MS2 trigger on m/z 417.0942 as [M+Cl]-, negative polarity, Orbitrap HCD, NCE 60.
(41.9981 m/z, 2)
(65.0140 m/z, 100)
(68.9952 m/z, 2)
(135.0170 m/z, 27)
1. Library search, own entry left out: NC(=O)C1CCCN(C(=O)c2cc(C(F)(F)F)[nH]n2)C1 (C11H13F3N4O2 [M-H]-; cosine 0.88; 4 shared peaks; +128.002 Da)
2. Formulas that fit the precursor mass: C9H21F3N6O5S (+0.5 ppm), C17H17F3N4O3 (-1.2 ppm), C14H27ClN4O2S2 (-4.2 ppm); 73 CHNOPSFCl formulas within 5 ppm
3. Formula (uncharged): C17H17F3N4O3
4. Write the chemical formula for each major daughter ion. 135.0170 C4H2F3N2-, 65.0140 C3HN2-
5. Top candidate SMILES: Cc1c(NC(=O)c2cc(C(F)(F)F)[nH]n2)cccc1C(=O)N1CCOCC1
